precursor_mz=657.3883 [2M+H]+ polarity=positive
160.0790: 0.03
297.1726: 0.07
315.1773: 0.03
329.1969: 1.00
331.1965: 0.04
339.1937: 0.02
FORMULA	C18H24N4O2
SMILES	n1nc2n(c1C(C)C)CCN(C(=O)c1ccccc1COC)C2C
NAME	7-[2-(methoxymethyl)benzoyl]-8-methyl-3-(propan-2-yl)-5H,6H,7H,8H-[1,2,4]triazolo[4,3-a]pyrazine
INSTRUMENT	Bruker timsTOF Pro 2
COLLISION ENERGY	40 eV
CCS	241.6
